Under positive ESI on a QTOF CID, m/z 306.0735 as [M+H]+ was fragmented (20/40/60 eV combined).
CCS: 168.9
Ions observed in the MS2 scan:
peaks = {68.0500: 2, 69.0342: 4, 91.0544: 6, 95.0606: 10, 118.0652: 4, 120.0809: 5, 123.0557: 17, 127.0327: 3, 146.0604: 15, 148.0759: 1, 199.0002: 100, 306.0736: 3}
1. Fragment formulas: 199.0002 C7H7N2OS2+; 146.0604 C9H8NO+; 91.0544 C7H7+
2. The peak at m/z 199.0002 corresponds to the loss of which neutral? C7H9N
3. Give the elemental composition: C14H15N3OS2
4. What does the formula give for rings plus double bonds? 9
5. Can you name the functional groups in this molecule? amide, thioether, benzene ring
6. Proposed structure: CN(C(=O)CSc1nnc(C2CC2)s1)c1ccccc1
